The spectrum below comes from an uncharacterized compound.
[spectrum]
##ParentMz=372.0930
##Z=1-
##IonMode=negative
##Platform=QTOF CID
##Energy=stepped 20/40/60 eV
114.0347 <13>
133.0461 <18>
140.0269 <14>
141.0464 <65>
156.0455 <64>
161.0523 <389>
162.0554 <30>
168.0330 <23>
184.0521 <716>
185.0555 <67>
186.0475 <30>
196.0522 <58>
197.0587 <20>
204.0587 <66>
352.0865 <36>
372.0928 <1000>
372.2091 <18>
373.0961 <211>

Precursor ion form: [M-H]-
Identify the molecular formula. C19H17ClFN3O2
Which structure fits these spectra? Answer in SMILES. O=C(NCC(CO)c1cccc(Cl)c1)c1c[nH]nc1-c1ccccc1F
Which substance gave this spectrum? N-[2-(3-chlorophenyl)-3-hydroxypropyl]-3-(2-fluorophenyl)-1H-pyrazole-4-carboxamide
